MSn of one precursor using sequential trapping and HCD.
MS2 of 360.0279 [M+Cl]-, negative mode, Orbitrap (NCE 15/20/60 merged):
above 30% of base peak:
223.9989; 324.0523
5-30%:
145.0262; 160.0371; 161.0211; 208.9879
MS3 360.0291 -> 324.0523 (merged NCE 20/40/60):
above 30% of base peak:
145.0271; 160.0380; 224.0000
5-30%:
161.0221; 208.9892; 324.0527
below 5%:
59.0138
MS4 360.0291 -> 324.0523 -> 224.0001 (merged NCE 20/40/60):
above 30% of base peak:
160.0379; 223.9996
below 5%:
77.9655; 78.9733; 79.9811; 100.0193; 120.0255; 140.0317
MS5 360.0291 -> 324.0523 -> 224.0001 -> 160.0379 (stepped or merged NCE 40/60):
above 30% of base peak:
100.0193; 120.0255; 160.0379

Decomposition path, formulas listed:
C12H14ClF3NO4S- -(ClH)-> C12H13F3NO4S- -(C5H8O2)-> C7H5F3NO2S-
Which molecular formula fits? C12H14F3NO4S. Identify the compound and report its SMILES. O=S(=O)(NCC1(O)CCOC1)c1ccc(C(F)(F)F)cc1.
